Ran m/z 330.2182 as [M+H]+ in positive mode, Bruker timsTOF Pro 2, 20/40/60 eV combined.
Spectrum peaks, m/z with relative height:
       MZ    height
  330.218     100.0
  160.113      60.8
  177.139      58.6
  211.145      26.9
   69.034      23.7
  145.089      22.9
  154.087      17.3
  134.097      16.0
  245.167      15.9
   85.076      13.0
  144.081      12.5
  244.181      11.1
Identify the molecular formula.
C19H27N3O2
Resolved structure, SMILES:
CC1CN(C)c2ccccc2CN1C(=O)CCCNC(=O)C1CC1
Identify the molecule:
N-[4-(1,3-dimethyl-2,3,4,5-tetrahydro-1H-1,4-benzodiazepin-4-yl)-4-oxobutyl]cyclopropanecarboxamide
